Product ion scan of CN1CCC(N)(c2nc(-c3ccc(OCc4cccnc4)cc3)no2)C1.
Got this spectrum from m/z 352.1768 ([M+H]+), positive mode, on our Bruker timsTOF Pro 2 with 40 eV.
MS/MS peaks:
99.0919 = 100 (C5H11N2+); 93.0571 = 37 (C6H7N+); 82.0650 = 30 (C5H8N+); 92.0499 = 14 (C6H6N+); 70.0652 = 10 (C4H8N+); 217.0849 = 8 (C11H11N3O2+); 252.0779 = 7 (C14H10N3O2+); 97.0771 = 5 (C5H9N2+); 156.0824 = 4 (C11H10N+); 160.0260 = 4; 226.0982 = 3 (C13H12N3O+); 84.0681 = 3 (C4H8N2+); 189.0905 = 3
